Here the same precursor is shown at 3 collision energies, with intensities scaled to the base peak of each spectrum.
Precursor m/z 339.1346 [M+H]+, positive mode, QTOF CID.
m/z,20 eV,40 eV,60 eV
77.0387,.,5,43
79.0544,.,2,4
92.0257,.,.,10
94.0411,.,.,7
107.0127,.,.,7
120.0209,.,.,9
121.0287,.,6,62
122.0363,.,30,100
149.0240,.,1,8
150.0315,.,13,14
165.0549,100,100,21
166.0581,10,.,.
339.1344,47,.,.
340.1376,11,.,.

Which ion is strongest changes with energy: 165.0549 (C9H9O3+) at the low end, 122.0363 (C7H6O2+) at the high end.
Q: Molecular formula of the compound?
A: C19H18N2O4
Q: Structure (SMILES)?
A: COc1cccc(C(=O)Nc2cccc(-c3ncc(C)o3)c2)c1OC
Q: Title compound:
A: 2,3-dimethoxy-N-[3-(5-methyl-1,3-oxazol-2-yl)phenyl]benzamide
